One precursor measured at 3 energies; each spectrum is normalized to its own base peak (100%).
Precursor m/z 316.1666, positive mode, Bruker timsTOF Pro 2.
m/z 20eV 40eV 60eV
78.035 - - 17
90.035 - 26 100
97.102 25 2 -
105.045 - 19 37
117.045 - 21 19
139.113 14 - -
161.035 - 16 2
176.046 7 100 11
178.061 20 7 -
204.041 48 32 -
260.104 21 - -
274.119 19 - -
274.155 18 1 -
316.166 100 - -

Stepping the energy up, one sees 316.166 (C17H22N3O3+) lose its lead to 90.035 (C6H4N+).
So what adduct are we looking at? [M+H-H2O]+
Assigned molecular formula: C17H23N3O4
Structure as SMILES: CCCC(O)(CCC)CC(=O)Nc1cccc(-c2noc(=O)[nH]2)c1
